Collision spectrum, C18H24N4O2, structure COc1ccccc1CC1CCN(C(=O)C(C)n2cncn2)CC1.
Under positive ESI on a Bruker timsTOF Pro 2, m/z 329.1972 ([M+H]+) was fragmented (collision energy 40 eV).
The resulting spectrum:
>30%: 96.0813 [C6H10N+], 204.1385 [C13H18NO+], 232.1700 [C15H22NO+]
5-30%: 82.0659 [C5H8N+], 84.0813 [C5H10N+], 91.0547 [C7H7+], 110.0970 [C7H12N+], 121.0654 [C8H9O+], 159.0811 [C11H11O+], 161.0964 [C11H13O+], 175.1122 [C12H15O+], 176.1089 [C11H14NO+], 206.1546 [C13H20NO+]
<5%: 145.1016 [C11H13+], 147.0806 [C10H11O+], 162.0940, 187.1123 [C13H15O+], 260.1646 [C16H22NO2+]
CCS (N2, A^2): 188.0
